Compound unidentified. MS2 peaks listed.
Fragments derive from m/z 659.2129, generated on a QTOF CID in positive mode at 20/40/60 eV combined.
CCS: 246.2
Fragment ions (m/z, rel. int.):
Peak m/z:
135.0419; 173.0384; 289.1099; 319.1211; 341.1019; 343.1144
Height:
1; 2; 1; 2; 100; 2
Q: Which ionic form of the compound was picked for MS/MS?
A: [2M+Na]+
Q: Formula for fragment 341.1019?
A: C18H14N4NaO2+
Q: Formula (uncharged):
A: C18H14N4O2
Q: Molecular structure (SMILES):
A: Cc1cc2cc(NC(=O)c3n[nH]c(=O)c4ccccc34)ccc2[nH]1
Q: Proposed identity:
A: N-(2-methyl-1H-indol-5-yl)-4-oxo-3,4-dihydrophthalazine-1-carboxamide
